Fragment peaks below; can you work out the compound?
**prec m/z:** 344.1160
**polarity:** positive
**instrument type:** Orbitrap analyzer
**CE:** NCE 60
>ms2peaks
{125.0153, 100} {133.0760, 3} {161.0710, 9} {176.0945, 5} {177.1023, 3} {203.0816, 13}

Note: [M+H]+ assumed; M = 344.1160 - 1.0073 = 343.1087 Da.
Taking C18H18ClN3O2 from the 32 candidates at 5 ppm (-0.1 ppm error, RDBE 11).
Diagnostic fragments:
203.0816 C11H11N2O2+, loss of C7H8ClN
177.1023 C10H13N2O+, loss of C8H6ClNO
161.0710 C9H9N2O+, loss of C9H10ClNO
133.0760 C8H9N2+, loss of C10H10ClNO2
125.0153 C7H6Cl+, loss of C11H13N3O2; chlorobenzyl
Cleavage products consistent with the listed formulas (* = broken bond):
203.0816 *C(=O)Nc1ccc2c(c1)CCC(=O)N2C
177.1023 *Nc1ccc2c(c1)CCC(=O)N2C
161.0710 *Nc1ccc2c(c1)CCC(=O)N2*
125.0153 *Cc1ccc(Cl)cc1
Structure: CN1C(=O)CCc2cc(NC(=O)NCc3ccc(Cl)cc3)ccc21 (C18H18ClN3O2).
